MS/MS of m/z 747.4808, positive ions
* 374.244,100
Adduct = [2M+H]+
Formula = C21H31N3O3
Instrument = Bruker timsTOF Pro 2
Collision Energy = 20 eV
Ccs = 269.8
